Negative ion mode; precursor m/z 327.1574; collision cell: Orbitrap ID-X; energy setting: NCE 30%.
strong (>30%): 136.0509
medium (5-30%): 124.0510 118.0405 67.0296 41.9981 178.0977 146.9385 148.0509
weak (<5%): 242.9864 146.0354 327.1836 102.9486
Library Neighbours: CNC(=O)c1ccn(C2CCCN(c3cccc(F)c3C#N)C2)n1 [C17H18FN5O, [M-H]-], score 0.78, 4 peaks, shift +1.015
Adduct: [M-H]-
Candidate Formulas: C12H25FN2O7 (+0.3 ppm), C16H20N6O2 (-0.3 ppm), C8H22ClFN10O (-1.2 ppm), C11H21ClN10 (+2.3 ppm), C14H30FO3PS (+2.9 ppm); 21 CHNOPSFCl formulas within 5 ppm
Formula: C16H20N6O2
Smiles: CNC(=O)c1ccn(C2CCCN(c3ccncc3C(N)=O)C2)n1
